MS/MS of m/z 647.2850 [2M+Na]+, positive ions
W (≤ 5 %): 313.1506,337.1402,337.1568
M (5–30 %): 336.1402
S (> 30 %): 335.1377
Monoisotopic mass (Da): 312.1474
Based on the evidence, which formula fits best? C18H20N2O3
Parent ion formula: C36H40N4NaO6+
Fragment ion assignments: 335.1377 C18H20N2NaO3+
Instrument: Bruker timsTOF Pro 2
Collision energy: 20 eV
Collision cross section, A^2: 241.2
